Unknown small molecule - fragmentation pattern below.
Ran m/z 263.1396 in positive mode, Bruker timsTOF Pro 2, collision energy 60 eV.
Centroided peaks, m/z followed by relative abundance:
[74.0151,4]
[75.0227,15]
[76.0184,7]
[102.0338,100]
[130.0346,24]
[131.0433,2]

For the [M+H]+ case the neutral comes to 263.1396 - 1.0073 = 262.1323 Da.
Mass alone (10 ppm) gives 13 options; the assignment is C14H18N2O3, error +2.2 ppm, RDBE 7.
Which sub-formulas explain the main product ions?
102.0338 C7H4N+, loss of C7H15NO3
75.0227 C6H3+, loss of C8H16N2O3
74.0151 C6H2+, loss of C8H17N2O3
Annotated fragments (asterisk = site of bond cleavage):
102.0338 *c1cccc(C#N)c1
75.0227 *c1cccc(*)c1
74.0151 *c1cccc(*)c1
Everything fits COCCN(CCOC)C(=O)c1cccc(C#N)c1, a C14H18N2O3 molecule.
